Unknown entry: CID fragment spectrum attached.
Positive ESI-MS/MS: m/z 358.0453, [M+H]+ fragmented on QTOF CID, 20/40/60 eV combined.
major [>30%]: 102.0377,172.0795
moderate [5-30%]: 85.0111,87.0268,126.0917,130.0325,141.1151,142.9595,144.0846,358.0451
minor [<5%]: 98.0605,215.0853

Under [M+H]+, neutral M equals 358.0453 - 1.0073 = 357.0380 Da.
Formula: C14H16ClN3O2S2, +2.2 ppm, RDBE 8 (one of 137 candidates at 10 ppm).
Annotated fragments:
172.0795 C8H14NOS+, loss of C6H3ClN2OS
144.0846 C7H14NS+, loss of C7H3ClN2O2S
141.1151 C8H15NO+, loss of C6H2ClN2OS2
130.0325 C5H8NOS+, loss of C9H9ClN2OS
126.0917 C7H12NO+, loss of C7H5ClN2OS2
102.0377 C4H8NS+, loss of C10H9ClN2O2S
98.0605 C5H8NO+, loss of C9H9ClN2OS2
87.0268 C4H7S+, loss of C10H10ClN3O2S
85.0111 C4H5S+, loss of C10H12ClN3O2S
What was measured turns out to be CC(C)N1CCCC(Sc2nnc(-c3ccc(Cl)s3)o2)C1=O, i.e. C14H16ClN3O2S2.
Stereochemical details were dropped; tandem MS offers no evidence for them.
